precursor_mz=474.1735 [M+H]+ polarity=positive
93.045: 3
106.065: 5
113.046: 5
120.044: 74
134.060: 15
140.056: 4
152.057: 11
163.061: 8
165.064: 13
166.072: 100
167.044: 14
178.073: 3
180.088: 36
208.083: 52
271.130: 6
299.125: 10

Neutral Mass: 473.1659
Formula: C20H23N7O7
Fragments: 208.083 C8H10N5O2+; 166.072 C6H8N5O+; 120.044 C7H6NO+
Np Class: Alkaloids / Pseudoalkaloids / pteridine alkaloids
Groups: carboxylic acid; amide; aniline nitrogen; benzene ring; pyrimidine
Smiles: Nc1nc(=O)c2c([nH]1)NCC(CNc1ccc(C(=O)NC(CCC(=O)O)C(=O)O)cc1)N2C=O
Name: Calcium levofolinate
Instrument: Orbitrap ID-X
Collision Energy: 60% (normalized)
